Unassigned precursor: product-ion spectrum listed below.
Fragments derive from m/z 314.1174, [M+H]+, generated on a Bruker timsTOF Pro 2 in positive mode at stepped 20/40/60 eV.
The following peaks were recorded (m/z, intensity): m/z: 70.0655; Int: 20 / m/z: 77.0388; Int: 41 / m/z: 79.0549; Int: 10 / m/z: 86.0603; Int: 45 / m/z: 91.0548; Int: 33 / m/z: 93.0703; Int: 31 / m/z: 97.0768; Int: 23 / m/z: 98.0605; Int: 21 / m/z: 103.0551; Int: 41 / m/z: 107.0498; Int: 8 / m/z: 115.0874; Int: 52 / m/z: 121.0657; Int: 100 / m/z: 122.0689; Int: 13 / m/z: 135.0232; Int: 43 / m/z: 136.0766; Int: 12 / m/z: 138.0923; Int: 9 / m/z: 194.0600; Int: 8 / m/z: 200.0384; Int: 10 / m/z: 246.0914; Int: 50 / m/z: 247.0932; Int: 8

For [M+H]+ the neutral molecule weighs 314.1174 - 1.0073 = 313.1101.
10 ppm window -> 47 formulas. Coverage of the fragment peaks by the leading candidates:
C11H13F2N7O2 +0.8 ppm, 90%
C13H19N3O4S +1.6 ppm, 100%
C14H12FN7O +4.4 ppm, 96%
C17H11N7 +8.1 ppm, 96%
Consensus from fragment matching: C13H19N3O4S (+1.6 ppm error, RDBE 6).
Reading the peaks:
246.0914 C9H16N3O3S+, loss of C4H4O
121.0657 C8H9O+, loss of C5H11N3O3S
115.0874 C5H11N2O+, loss of C8H9NO3S
103.0551 C8H7+, loss of C5H13N3O4S
97.0768 C5H9N2+, loss of C8H11NO4S
93.0703 C7H9+, loss of C6H11N3O4S
91.0548 C7H7+, loss of C6H13N3O4S
86.0603 C4H8NO+, loss of C9H12N2O3S
77.0388 C6H5+, loss of C7H15N3O4S
Proposed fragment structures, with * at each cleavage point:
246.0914 *C1CCCN1S(=O)(=O)N1CCNC(=O)CC1
121.0657 *CCCC(*)c1ccco1
115.0874 *N1CCNC(=O)CC1
The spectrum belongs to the C13H19N3O4S compound O=C1CCN(S(=O)(=O)N2CCCC2c2ccco2)CCN1.
